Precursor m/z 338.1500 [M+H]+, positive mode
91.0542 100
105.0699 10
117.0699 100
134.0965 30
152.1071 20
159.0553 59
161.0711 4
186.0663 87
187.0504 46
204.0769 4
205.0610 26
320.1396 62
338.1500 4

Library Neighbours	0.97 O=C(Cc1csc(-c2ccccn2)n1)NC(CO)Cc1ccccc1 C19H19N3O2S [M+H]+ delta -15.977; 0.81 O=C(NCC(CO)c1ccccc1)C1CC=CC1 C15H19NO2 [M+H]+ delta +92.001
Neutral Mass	337.1426
Candidate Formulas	C19H19N3O3 (+0.2 ppm), C13H24ClF4NO2 (-1.3 ppm), C16H23ClF3NO (+2.1 ppm); 25 CHNOPSFCl formulas within 5 ppm
Formula	C19H19N3O3
Rdbe	12
Smiles	O=C(Cc1n[nH]c(=O)c2ccccc12)NC(CO)Cc1ccccc1
Instrument	Orbitrap ID-X
Collision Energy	NCE 30
